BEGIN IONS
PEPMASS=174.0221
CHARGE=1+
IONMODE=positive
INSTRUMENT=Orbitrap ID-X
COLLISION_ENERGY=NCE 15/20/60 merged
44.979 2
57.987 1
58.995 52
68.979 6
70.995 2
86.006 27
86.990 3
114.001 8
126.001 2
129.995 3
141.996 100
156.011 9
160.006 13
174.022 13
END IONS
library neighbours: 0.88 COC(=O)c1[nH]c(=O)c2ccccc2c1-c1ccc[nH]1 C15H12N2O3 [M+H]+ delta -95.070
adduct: [M+H]+
candidate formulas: C4HF2N5O (-0.5 ppm), C6H7NO3S (+0.9 ppm), C4H9F2NS2 (+2.2 ppm); 4 CHNOPSFCl formulas within 5 ppm
formula: C6H7NO3S
precursor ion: C6H8NO3S+
fragments: 160.006 C5H6NO3S+; 156.011 C6H6NO2S+; 141.996 C5H4NO2S+; 114.001 C4H4NOS+; 86.006 C3H4NS+
neutral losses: H2O (water) to 156.011, CH4O (methanol) to 141.996
smiles: COCc1ncsc1C(=O)O
